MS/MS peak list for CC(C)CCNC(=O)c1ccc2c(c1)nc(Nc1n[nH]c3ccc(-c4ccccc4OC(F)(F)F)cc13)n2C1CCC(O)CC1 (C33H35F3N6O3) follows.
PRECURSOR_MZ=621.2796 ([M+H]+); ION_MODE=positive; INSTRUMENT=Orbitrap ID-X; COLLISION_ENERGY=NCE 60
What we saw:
strong (>30%): 523.203 410.123 [C21H15F3N5O+] 252.064 249.053 232.057 81.070 [C6H9+]
medium (5-30%): 132.056 [C7H6N3+]
